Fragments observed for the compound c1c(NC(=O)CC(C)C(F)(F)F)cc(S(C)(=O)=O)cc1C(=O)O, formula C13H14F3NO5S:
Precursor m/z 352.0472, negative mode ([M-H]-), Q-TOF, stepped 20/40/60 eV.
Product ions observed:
352.0474, 59% <C13H13F3NO5S-> | 332.0409, 13% <C13H12F2NO5S-> | 308.0582, 100% <C12H13F3NO3S-> | 248.0388, 8% <C12H10NO3S-> | 245.0669, 6% | 228.0646, 29% <C11H9F3NO-> | 208.0574, 10% <C11H8F2NO-> | 78.9867, 24% <CH3O2S->
